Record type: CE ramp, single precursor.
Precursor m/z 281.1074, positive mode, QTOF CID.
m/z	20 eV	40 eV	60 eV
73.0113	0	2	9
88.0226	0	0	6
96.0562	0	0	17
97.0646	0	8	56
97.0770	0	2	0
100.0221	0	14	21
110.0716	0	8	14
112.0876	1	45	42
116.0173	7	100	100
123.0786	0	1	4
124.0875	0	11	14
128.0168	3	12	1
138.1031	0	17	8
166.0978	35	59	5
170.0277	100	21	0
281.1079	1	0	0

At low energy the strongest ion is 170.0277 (C7H8NO2S+), but at high energy 116.0173 (C4H6NOS+) outgrows it.
Adduct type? [M+H]+
Identify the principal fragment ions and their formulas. 170.0277 C7H8NO2S+, 166.0978 C8H12N3O+, 138.1031 C7H12N3+, 128.0168 C5H6NOS+, 124.0875 C6H10N3+, 116.0173 C4H6NOS+, 112.0876 C5H10N3+, 110.0716 C5H8N3+
Candidate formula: C12H16N4O2S
So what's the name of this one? N-methyl-N-(1-methyl-1H-pyrazol-3-yl)-3-(4-methyl-2-oxo-2,3-dihydro-1,3-thiazol-3-yl)propanamide
SMILES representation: Cc1csc(=O)n1CCC(=O)N(C)c1ccn(C)n1
